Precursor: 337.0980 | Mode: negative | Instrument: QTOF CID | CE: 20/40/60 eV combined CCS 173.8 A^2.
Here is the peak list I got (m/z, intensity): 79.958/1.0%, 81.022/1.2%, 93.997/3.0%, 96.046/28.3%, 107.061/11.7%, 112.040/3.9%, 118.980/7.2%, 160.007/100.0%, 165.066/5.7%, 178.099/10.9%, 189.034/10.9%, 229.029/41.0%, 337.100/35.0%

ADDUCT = [M-H]-
CANDIDATE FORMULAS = C14H18N4O4S (+1.2 ppm), C14H18F4N2OS (-6.9 ppm), C18H10N8 (+7.2 ppm); 81 CHNOPSFCl formulas within 10 ppm
FORMULA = C14H18N4O4S
FRAGMENTS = 229.029 C8H9N2O4S-, 189.034 C6H9N2O3S-, 160.007 C5H6NO3S-, 107.061 C6H7N2-, 96.046 C5H6NO-
SMILES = Cc1ccc(NC(=O)CN(C)S(=O)(=O)c2c(C)noc2C)nc1
